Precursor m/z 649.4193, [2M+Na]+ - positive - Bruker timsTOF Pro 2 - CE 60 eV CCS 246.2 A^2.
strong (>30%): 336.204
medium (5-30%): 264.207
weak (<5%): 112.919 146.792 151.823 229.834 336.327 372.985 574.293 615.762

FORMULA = C19H27N3O
SMILES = Cn1c(CN(CC2CCCO2)C2CCCC2)nc2ccccc21
